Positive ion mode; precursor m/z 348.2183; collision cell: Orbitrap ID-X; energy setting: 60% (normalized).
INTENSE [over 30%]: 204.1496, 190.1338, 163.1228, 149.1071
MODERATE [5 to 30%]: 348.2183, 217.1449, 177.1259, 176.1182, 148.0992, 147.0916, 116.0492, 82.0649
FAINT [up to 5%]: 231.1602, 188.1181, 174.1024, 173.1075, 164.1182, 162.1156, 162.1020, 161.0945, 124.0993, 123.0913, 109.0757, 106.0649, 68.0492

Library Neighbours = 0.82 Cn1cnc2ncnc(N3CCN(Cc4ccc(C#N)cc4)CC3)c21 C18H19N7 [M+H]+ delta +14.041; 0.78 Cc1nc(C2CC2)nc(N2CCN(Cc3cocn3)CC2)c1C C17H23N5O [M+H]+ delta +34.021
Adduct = [M+H]+
Formula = C21H25N5
Smiles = C1CN(c2nc(C3CC3)nc(C)c2C)CCN1Cc1ccc(C#N)cc1
Name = 4-{[4-(2-cyclopropyl-5,6-dimethylpyrimidin-4-yl)piperazin-1-yl]methyl}benzonitrile
